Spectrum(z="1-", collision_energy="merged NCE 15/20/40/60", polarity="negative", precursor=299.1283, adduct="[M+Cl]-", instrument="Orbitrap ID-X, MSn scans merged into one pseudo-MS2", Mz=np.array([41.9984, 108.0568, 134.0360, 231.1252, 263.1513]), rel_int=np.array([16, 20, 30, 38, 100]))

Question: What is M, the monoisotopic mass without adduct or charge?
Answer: 264.1586
Question: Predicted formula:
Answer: C13H20N4O2
Question: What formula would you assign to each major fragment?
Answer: 263.1513 C13H19N4O2-, 231.1252 C12H15N4O-, 134.0360 C6H4N3O-
Question: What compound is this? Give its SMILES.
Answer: COC1(C)CCCN(C(=O)Nc2ccnnc2C)C1
Question: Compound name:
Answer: 3-methoxy-3-methyl-N-(3-methylpyridazin-4-yl)piperidine-1-carboxamide
